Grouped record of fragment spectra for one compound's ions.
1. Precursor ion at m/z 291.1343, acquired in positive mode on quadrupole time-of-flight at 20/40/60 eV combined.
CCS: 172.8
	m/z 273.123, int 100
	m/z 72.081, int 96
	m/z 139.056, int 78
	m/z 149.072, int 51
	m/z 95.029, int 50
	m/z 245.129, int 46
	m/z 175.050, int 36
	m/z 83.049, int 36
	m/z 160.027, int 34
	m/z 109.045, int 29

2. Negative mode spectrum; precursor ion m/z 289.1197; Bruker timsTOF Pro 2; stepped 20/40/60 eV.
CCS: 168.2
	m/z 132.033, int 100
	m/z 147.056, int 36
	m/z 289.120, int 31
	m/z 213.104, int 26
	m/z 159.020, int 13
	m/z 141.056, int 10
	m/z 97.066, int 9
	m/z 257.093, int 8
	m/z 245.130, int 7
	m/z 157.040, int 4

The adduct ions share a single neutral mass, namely 290.1270 from 291.1343 as [M+H]+, 290.1270 from 289.1197 as [M-H]-.
Q: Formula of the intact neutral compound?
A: C15H18N2O4
Q: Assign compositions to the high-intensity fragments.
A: from the [M+H]+ precursor, 273.123 C15H17N2O3+; 245.129 C14H17N2O2+; 175.050 C9H7N2O2+; 149.072 C8H9N2O+; 72.081 C4H10N+
Q: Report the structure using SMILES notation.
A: COc1ccc(C#N)cc1NC(=O)CC(C)(C)CC(=O)O
